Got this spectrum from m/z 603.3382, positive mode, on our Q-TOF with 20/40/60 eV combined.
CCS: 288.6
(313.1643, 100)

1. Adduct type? [2M+Na]+
2. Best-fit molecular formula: C15H22N4O2
3. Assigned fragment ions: 313.1643 C15H22N4NaO2+
